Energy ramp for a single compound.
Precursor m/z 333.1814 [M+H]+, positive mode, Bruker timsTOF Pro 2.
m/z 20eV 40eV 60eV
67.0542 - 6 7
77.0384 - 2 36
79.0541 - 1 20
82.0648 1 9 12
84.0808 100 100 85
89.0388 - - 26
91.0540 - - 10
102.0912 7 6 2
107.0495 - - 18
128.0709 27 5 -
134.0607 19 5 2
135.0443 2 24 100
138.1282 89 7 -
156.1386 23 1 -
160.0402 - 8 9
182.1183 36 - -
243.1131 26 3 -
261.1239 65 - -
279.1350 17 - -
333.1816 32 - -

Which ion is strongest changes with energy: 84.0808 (C5H10N+) at the low end, 135.0443 (C8H7O2+) at the high end.
{"fragments": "279.1350 C14H19N2O4+, 261.1239 C14H17N2O3+, 243.1131 C14H15N2O2+, 182.1183 C10H16NO2+, 156.1386 C9H18NO+, 138.1282 C9H16N+, 135.0443 C8H7O2+, 134.0607 C8H8NO+", "formula": "C18H24N2O4", "smiles": "O=C(O)c1cccc(CNC(=O)N2CCC(OC3CCC3)CC2)c1"}
